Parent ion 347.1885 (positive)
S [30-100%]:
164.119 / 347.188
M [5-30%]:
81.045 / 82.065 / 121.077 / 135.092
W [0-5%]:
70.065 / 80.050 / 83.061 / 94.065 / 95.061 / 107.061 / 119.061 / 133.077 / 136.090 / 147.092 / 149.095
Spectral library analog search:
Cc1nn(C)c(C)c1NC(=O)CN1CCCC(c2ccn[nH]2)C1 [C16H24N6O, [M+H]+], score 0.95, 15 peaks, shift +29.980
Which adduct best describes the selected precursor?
[M+H]+
Predicted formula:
C18H23FN4O2
Which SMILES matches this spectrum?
O=C(CN1CCCC(c2ccn[nH]2)C1)NCCOc1ccc(F)cc1
Which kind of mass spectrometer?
Bruker timsTOF Pro 2
Collision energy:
20/40/60 eV combined
CCS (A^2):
184.4
